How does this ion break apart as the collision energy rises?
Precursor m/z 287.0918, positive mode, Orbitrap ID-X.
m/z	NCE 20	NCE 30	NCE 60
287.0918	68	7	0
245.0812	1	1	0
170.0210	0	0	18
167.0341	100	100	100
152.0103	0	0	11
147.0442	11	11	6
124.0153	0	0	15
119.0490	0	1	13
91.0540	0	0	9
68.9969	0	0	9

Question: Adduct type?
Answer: [M+H]+
Question: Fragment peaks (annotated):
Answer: 167.0341 C8H7O4+; 152.0103 C7H4O4+; 147.0442 C9H7O2+; 124.0153 C6H4O3+; 119.0490 C8H7O+
Question: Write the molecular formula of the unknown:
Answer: C16H14O5
Question: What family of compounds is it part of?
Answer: Linear 1,3-diarylpropanoids
Question: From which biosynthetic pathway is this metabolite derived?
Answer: Shikimates and Phenylpropanoids; Flavonoids
Question: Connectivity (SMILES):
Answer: C(=Cc1ccc(O)cc1)C(=O)c1c(O)cc(O)cc1OC
Question: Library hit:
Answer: Helichrysetin
Question: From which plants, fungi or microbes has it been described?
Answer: Alpinia roxburghii, Alpinia blepharocalyx, Alpinia katsumadae, among others
